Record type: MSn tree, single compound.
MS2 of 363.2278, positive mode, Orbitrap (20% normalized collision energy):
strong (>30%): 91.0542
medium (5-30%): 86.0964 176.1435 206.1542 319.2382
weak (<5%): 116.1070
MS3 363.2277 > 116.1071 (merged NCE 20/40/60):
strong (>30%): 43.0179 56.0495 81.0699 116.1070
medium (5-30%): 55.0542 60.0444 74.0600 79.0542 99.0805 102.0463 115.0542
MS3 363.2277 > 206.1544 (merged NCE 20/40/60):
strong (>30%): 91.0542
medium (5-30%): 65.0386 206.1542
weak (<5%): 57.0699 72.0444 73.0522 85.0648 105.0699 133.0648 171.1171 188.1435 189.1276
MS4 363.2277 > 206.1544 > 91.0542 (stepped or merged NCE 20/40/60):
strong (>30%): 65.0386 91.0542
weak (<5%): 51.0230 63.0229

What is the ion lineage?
C20H31N2O4+ -(C14H17NO3)-> C6H14NO+
C20H31N2O4+ -(C7H11NO3)-> C13H20NO+ -(C6H13NO)-> C7H7+
In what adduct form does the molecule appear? [M+H]+. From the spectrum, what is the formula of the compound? C20H30N2O4. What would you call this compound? Z-Ile-Leu-aldehyde. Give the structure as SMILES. CCC(C)C(NC(=O)OCc1ccccc1)C(=O)NC(C=O)CC(C)C.
